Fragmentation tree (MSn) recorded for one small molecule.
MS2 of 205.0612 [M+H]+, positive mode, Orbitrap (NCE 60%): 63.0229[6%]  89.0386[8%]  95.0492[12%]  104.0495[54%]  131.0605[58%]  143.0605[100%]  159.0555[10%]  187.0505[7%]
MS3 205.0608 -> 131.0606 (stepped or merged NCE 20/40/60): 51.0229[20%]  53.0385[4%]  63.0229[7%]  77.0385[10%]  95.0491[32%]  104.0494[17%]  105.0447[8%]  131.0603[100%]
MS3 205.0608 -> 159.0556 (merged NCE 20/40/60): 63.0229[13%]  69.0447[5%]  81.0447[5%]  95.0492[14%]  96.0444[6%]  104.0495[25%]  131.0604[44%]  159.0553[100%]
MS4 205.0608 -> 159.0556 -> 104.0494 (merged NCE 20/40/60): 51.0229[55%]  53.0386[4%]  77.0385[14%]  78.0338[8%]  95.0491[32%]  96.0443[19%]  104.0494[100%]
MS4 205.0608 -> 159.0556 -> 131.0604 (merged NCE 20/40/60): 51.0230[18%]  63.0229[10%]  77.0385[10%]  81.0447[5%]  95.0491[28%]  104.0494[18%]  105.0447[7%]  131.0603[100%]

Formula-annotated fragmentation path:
C10H9N2O3+ -(C2H2O3)-> C8H7N2+
C10H9N2O3+ -(CH2O2)-> C9H7N2O+ -(C2HNO)-> C7H6N+
C10H9N2O3+ -(CH2O2)-> C9H7N2O+ -(CO)-> C8H7N2+
Formula	C10H8N2O3
Smiles	O=C(O)c1cc(-n2ccnc2)ccc1O
